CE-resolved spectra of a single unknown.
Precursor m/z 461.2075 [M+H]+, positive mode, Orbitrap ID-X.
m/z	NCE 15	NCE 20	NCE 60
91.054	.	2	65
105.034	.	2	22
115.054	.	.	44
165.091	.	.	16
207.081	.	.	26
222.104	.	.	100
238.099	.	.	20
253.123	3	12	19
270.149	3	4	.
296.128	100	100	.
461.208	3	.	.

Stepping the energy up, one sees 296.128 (C18H18NO3+) lose its lead to 222.104 (C16H14O+).
FRAGMENTS	296.128 C18H18NO3+, 253.123 C17H17O2+, 238.099 C16H14O2+, 222.104 C16H14O+, 207.081 C15H11O+, 165.091 C10H13O2+, 115.054 C9H7+, 105.034 C7H5O+
FORMULA	C27H28N2O5
CLASS	Organic acids and derivatives > Carboxylic acids and derivatives
SMILES	COc1cc2c(cc1OC)C(c1ccccc1)N(C(=O)NC(Cc1ccccc1)C(=O)O)CC2
